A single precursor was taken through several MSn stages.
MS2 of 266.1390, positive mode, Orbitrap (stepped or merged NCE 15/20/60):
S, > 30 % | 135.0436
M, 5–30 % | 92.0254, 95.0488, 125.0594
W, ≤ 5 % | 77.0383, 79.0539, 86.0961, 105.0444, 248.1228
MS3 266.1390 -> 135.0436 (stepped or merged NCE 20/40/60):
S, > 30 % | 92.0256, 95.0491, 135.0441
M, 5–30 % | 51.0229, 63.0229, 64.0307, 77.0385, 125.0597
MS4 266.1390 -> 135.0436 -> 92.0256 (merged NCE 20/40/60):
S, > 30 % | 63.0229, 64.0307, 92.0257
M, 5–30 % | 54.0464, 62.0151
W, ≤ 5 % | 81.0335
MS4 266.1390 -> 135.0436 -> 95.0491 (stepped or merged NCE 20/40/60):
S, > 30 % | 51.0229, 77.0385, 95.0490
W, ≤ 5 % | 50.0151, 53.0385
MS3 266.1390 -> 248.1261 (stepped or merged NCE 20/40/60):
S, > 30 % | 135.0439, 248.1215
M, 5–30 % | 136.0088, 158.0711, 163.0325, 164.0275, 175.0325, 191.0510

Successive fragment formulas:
C14H20NO4+ -(C6H13NO2)-> C8H7O2+ -(C2H3O)-> C6H4O+
C14H20NO4+ -(C6H13NO2)-> C8H7O2+ -(C2O)-> C6H7O+
C14H20NO4+ -(H2O)-> C14H18NO3+
How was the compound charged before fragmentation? [M+H]+
What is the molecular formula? C14H19NO4
Classification: Amino acids, peptides, and analogues
Please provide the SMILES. COc1ccc(C(=O)NC(CC(C)C)C(=O)O)cc1
Known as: (2R)-2-[(4-methoxyphenyl)formamido]-4-methylpentanoic acid
